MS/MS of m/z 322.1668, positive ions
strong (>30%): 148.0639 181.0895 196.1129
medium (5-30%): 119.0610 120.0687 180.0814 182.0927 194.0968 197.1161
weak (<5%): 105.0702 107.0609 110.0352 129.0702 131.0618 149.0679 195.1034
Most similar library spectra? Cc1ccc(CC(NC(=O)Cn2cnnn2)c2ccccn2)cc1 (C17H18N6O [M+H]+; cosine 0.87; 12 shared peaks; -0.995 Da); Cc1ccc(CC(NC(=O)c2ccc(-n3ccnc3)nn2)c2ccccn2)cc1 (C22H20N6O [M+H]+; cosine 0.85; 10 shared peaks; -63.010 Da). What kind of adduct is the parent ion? [M+H]+. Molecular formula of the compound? C18H19N5O. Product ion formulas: 196.1129 C14H14N+, 181.0895 C13H11N+, 180.0814 C13H10N+, 120.0687 C7H8N2+, 119.0610 C7H7N2+. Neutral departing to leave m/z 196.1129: C4H6N4O. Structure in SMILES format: Cc1ccc(CC(NC(=O)Cn2cncn2)c2ccccn2)cc1. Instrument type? Bruker timsTOF Pro 2. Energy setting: 40 eV. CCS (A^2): 170.5.
